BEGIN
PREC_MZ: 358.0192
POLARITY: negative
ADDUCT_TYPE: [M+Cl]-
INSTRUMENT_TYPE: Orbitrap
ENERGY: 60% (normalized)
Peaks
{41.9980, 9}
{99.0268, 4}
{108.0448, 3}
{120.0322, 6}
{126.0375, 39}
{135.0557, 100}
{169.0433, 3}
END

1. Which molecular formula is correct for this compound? C14H14ClN3O2S
2. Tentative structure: Clc1ccc(NC(=O)Nc2sc(C)c(C)c2C(N)=O)cc1
